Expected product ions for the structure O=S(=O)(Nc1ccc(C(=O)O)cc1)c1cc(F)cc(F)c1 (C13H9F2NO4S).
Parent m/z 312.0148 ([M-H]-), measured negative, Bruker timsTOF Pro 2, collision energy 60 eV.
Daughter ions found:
87.0116   3.3
89.0031   2.4
89.0053   2.2
91.0432   5.9
92.0513   100.0
93.0156   2.4
113.0210   7.2
128.0316   13.1
129.0159   9.8
136.0401   2.2
164.0502   17.0
184.0561   3.3
202.0478   17.3
204.0621   5.5
Ion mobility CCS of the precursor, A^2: 162.3
